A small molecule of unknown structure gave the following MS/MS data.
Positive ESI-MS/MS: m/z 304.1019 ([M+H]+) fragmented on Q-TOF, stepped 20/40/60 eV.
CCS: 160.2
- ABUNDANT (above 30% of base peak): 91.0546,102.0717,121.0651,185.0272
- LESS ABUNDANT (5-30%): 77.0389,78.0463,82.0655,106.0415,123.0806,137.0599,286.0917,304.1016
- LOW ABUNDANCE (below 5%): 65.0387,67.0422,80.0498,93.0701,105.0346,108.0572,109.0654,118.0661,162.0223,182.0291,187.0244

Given [M+H]+, one obtains M = 304.1019 - 1.0073 = 303.0946 Da.
Accurate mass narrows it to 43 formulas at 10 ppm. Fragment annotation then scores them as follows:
C11H12F3N5O2 +1.0 ppm, 99%
C13H18FNO4S +1.9 ppm, 100%
C14H11F2N5O +4.8 ppm, 100%
Coverage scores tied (C13H18FNO4S, C14H11F2N5O); formula set to C13H18FNO4S (+1.9 ppm, RDBE 5).
The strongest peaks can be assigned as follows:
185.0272 C8H9O3S+, loss of C5H10FNO
123.0806 C8H11O+, loss of C5H8FNO3S
121.0651 C8H9O+, loss of C5H10FNO3S
106.0415 C7H6O+, loss of C6H13FNO3S
102.0717 C5H9FN+, loss of C8H10O4S
91.0546 C7H7+, loss of C6H12FNO4S
82.0655 C5H8N+, loss of C8H11FO4S
78.0463 C6H6+, loss of C7H13FNO4S
77.0389 C6H5+, loss of C7H14FNO4S; phenyl
The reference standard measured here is [(2S,4S)-4-fluoro-1-(4-methoxy-2-methylbenzenesulfonyl)pyrrolidin-2-yl]methanol, C13H18FNO4S, COc1ccc(S(=O)(=O)N2CC(F)CC2CO)c(C)c1.
A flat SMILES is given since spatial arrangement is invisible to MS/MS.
